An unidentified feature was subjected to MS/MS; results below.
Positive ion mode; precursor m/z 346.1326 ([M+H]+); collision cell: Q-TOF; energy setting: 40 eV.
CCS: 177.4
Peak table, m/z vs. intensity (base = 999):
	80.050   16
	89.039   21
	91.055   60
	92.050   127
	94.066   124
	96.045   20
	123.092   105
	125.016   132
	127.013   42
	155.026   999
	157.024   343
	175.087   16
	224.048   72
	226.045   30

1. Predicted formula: C18H20ClN3O2
2. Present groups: lactam, methoxy, secondary amine, benzene ring, pyridine, aryl chloride
3. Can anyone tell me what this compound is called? (4R,5S)-4-{[(2-chloro-5-methoxyphenyl)methyl]amino}-1-methyl-5-(pyridin-3-yl)pyrrolidin-2-one
4. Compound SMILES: COc1ccc(Cl)c(CNC2CC(=O)N(C)C2c2cccnc2)c1
